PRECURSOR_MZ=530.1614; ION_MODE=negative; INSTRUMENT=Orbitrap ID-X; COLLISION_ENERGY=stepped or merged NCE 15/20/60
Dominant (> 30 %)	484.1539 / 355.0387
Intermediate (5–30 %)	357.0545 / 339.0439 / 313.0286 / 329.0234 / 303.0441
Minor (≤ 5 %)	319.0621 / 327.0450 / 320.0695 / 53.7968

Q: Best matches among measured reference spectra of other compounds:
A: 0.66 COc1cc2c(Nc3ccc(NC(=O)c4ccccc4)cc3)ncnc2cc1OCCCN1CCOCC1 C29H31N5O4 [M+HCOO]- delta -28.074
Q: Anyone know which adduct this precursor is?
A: [M+HCOO]-
Q: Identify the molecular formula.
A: C24H25ClFN5O3
Q: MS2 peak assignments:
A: 484.1539 C24H24ClFN5O3-
Q: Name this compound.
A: Canertinib
Q: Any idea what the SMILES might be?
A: C=CC(=O)Nc1cc2c(Nc3ccc(F)c(Cl)c3)ncnc2cc1OCCCN1CCOCC1
